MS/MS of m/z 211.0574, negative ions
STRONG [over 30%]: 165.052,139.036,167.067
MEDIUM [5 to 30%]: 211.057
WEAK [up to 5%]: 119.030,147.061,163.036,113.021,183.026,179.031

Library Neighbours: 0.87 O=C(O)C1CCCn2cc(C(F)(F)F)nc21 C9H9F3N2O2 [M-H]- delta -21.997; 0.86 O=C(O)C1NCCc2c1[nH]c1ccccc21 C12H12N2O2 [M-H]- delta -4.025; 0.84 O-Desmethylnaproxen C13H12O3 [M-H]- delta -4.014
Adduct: [M-H]-
Formula: C11H10F2O2
Neutral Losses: CO2 (carbon dioxide) to 167.067, CH2O2 (formic acid (or H2O + CO)) to 165.052
Smiles: CC1(c2ccc(F)c(F)c2)CC1C(=O)O
Instrument: Orbitrap ID-X
Collision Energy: 30% (normalized)
